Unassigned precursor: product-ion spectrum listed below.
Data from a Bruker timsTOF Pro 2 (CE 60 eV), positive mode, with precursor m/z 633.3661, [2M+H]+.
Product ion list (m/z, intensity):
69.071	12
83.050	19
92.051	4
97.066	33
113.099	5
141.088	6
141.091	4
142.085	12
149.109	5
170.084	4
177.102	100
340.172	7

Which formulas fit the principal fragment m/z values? 177.102 C10H13N2O+, 142.085 C7H12NO2+, 97.066 C6H9O+, 83.050 C5H7O+, 69.071 C5H9+. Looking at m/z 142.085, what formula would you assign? C7H12NO2+. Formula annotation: C18H24N2O3. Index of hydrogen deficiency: 8. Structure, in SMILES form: CC(C(=O)Nc1cccc(NC(=O)C2CC2)c1)C1CCOCC1.
